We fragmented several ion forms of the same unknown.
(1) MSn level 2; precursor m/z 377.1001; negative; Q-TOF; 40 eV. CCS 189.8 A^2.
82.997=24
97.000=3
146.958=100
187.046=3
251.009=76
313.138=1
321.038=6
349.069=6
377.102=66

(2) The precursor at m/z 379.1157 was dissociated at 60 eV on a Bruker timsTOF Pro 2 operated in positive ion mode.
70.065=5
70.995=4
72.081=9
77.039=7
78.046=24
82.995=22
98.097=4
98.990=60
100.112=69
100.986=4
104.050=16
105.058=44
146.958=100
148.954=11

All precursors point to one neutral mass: 378.1074 from 377.1001 as [M-H]-, 378.1084 from 379.1157 as [M+H]+.
Question: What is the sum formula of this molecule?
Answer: C18H22N2O3S2
Question: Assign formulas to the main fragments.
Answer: from the [M+H]+ precursor, 146.958 C4H3O2S2+; 105.058 C7H7N+; 100.112 C6H14N+; 82.995 C4H3S+; 78.046 C6H6+
Question: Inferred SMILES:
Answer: C=C(C)CN(CC)C(=O)Cc1ccc(NS(=O)(=O)c2cccs2)cc1
